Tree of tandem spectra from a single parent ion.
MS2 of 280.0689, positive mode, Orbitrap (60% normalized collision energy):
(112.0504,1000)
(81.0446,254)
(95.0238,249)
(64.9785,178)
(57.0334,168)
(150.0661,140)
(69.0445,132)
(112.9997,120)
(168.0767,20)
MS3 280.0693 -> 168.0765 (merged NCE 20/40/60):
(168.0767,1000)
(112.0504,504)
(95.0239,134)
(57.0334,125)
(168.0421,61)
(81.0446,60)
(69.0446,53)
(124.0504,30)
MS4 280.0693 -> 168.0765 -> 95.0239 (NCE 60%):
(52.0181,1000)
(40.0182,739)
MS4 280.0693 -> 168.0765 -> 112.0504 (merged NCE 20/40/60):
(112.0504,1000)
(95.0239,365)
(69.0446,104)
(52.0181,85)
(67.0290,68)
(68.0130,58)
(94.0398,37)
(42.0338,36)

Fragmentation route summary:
C8H15N3O6P+ -(CH5O4P)-> C7H10N3O2+ -(C3H7NO)-> C4H3N2O+
C8H15N3O6P+ -(CH5O4P)-> C7H10N3O2+ -(C3H4O)-> C4H6N3O+
1. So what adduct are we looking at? [M+H]+
2. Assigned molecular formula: C8H14N3O6P
3. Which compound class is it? Pyrimidines and pyrimidine derivatives
4. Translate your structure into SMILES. Nc1ccn(CC(CO)OCP(=O)(O)O)c(=O)n1
5. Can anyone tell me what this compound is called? Cidofovir
